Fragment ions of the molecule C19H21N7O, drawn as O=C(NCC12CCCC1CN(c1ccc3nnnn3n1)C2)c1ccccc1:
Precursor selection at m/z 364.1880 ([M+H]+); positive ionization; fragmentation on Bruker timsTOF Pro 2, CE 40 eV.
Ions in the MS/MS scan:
77.040 168
105.034 999
145.077 115
146.086 222
159.092 58
160.113 83
173.108 67
174.115 60
175.123 61
187.124 106
243.149 51
308.177 39
CCS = 183.4
